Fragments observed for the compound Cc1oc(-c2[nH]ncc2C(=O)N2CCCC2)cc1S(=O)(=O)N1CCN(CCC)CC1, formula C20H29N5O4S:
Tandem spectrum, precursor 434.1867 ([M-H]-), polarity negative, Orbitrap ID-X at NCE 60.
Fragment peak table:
63.9621 | 69 [O2S-]; 64.9699 | 100 [HO2S-]; 172.0276 | 23; 173.0354 | 17 [C9H5N2O2-]
174.0672 | 18 [C9H8N3O-]; 191.0857 | 34 [C7H15N2O2S-]; 200.0826 | 43; 214.0984 | 24 [C12H12N3O-]
